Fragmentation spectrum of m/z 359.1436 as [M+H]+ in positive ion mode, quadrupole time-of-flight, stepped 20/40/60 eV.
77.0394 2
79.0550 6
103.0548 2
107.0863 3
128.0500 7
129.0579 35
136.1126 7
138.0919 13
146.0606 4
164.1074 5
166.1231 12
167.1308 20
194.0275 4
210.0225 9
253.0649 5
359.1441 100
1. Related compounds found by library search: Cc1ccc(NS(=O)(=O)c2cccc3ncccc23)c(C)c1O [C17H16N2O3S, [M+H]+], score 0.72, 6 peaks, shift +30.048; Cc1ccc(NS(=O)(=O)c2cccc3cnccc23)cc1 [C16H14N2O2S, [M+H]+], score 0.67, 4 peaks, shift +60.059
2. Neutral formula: C19H22N2O3S
3. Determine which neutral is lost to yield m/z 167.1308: C9H6NO2S
4. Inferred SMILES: O=S(=O)(c1cccc2ccncc12)N1CCOC2(CC3CCC2C3)C1
